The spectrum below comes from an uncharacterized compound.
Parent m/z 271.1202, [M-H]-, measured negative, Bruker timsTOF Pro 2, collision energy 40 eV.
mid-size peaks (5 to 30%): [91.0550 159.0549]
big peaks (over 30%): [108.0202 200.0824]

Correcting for [M-H]-, the parent compound comes out at 271.1202 + 1.0073 = 272.1275 Da.
At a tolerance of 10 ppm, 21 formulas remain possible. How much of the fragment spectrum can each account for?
C14H16N4O2 +0.6 ppm, 100%
C12H21N2O3P -5.5 ppm, 95%
C13H21ClN2O2 -6.2 ppm, 95%
C6H21ClN8S -8.7 ppm, 72%
C12H15F3N4 +9.5 ppm, 95%
Fragment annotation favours C14H16N4O2, with a +0.6 ppm error and RDBE of 9.
Can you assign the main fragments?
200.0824 C11H10N3O-, loss of C3H5NO
108.0202 C4H2N3O-, loss of C10H13NO
91.0550 C7H7-, loss of C7H8N4O2
Q: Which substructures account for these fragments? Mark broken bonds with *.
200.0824 *n1ccc(NC(=O)c2ccc(C)cc2)n1
108.0202 *C(=O)Nc1ccn(*)n1
91.0550 *c1ccc(C)cc1
The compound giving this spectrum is N-[1-(2-carbamoylethyl)-1H-pyrazol-3-yl]-4-methylbenzamide, C14H16N4O2, SMILES Cc1ccc(C(=O)Nc2ccn(CCC(N)=O)n2)cc1.
